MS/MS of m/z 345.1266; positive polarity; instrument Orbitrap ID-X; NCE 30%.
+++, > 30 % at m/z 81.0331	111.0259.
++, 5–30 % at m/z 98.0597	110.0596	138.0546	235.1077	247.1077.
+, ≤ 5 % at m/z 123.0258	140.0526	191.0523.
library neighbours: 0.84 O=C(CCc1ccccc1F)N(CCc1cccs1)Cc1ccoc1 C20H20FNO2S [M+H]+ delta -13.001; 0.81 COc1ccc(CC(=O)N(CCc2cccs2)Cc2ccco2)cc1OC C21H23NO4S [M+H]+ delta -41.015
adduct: [M+H]+
neutral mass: 344.1195
candidate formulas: C18H20N2O3S (-0.4 ppm), C16H14F2N6O (-1.1 ppm), C19H13FN6 (+2.2 ppm), C11H17FN8O2S (+4.1 ppm); 39 CHNOPSFCl formulas within 5 ppm
formula: C18H20N2O3S
fragments: 235.1077 C12H15N2O3+; 138.0546 C7H8NO2+; 111.0259 C6H7S+; 110.0596 C6H8NO+; 81.0331 C5H5O+
smiles: C(c1ccoc1)N(CCc1cccs1)C(=O)Cc1c(C)noc1C
